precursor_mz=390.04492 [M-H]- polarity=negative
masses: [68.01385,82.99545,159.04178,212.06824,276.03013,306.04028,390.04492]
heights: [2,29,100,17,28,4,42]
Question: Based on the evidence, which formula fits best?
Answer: C16H16F3NO3S2
Question: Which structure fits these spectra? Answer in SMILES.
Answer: C(F)(F)(F)c1ccc(S(=O)(=O)NC2(c3cccs3)CCOCC2)cc1
Question: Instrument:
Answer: Orbitrap ID-X
Question: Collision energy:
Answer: NCE 20/45/60 merged
